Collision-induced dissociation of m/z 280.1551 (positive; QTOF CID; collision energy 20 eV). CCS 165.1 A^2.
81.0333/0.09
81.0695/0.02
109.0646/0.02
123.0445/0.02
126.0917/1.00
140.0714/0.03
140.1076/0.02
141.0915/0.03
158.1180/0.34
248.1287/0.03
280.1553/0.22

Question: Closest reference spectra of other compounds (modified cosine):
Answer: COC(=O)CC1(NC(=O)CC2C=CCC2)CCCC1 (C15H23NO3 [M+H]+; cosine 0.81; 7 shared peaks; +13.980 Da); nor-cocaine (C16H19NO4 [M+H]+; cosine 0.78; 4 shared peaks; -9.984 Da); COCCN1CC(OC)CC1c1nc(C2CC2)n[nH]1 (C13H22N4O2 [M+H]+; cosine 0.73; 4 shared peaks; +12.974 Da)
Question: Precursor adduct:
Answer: [M+H]+
Question: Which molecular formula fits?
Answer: C15H21NO4
Question: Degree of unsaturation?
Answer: 6
Question: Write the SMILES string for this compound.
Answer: COC(=O)C1CCCC(NC(=O)CCc2ccco2)C1
